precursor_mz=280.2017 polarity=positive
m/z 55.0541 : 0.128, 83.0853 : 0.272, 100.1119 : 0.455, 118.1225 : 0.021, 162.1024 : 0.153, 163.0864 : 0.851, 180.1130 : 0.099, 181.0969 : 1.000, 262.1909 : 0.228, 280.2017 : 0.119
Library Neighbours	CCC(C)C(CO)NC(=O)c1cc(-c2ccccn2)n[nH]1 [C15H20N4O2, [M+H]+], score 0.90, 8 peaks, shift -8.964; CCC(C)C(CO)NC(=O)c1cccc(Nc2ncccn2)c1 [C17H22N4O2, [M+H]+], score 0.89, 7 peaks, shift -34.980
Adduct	[M+H]+
Formula	C15H25N3O2
Fragments	262.1909 C15H24N3O+, 180.1130 C9H14N3O+, 163.0864 C9H11N2O+, 162.1024 C9H12N3+, 100.1119 C6H14N+, 83.0853 C6H11+, 55.0541 C4H7+
Rdbe	5
Smiles	N(C(=O)c1n[nH]c2c1CCCCC2)C(CO)C(C)CC
Instrument	Orbitrap ID-X
Collision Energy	30% (normalized)
